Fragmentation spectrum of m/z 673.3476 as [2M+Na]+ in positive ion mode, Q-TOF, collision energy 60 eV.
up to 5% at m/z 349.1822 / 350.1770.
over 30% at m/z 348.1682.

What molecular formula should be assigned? C19H23N3O2. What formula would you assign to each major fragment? 348.1682 C19H23N3NaO2+.
